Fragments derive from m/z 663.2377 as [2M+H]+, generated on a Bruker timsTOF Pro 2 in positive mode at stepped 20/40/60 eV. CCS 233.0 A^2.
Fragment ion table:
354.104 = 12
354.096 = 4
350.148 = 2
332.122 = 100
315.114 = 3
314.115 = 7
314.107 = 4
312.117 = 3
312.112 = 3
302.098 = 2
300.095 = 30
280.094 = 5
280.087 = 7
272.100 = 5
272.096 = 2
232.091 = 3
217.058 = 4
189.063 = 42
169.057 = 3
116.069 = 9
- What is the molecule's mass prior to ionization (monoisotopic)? 331.1144
- Chemical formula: C14H16F3N3O3
- Rings/DBs: 7
- Report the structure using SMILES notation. COC(=O)C1(NC(=O)C2CCc3[nH]nc(C(F)(F)F)c3C2)CC1
